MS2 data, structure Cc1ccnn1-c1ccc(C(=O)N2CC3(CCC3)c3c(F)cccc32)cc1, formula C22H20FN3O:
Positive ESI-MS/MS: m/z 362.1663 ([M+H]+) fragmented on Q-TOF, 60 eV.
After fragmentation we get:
{"peaks": {"185.072": 91,"157.076": 87,"156.069": 23,"155.061": 20,"142.053": 19,"130.066": 49,"117.049": 24,"116.050": 100,"103.055": 14,"90.036": 13,"89.039": 18}}
CCS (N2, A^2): 191.0
